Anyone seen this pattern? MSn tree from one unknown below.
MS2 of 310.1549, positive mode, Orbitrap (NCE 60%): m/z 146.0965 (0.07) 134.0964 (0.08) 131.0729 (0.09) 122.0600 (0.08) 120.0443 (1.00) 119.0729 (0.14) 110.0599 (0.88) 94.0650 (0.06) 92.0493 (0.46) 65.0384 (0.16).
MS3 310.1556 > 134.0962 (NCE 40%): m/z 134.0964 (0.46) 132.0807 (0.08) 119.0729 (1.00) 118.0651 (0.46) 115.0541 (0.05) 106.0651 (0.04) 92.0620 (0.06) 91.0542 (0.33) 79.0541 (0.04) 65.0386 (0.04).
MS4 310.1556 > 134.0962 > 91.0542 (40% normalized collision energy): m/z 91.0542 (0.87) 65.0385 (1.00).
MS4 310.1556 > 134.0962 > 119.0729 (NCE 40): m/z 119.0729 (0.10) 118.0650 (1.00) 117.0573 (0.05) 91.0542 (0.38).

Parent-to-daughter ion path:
C18H20N3O2+ -(C9H8N2O2)-> C9H12N+ -(C2H5N)-> C7H7+
C18H20N3O2+ -(C9H8N2O2)-> C9H12N+ -(CH3)-> C8H9N+
Question: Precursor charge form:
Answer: [M+H]+
Question: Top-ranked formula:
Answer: C18H19N3O2
Question: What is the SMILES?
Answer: Cc1ccc(N2CCN(C(=O)c3ccc(C)nc3)CC2=O)cc1
Question: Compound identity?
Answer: 1-(4-methylphenyl)-4-(6-methylpyridine-3-carbonyl)piperazin-2-one
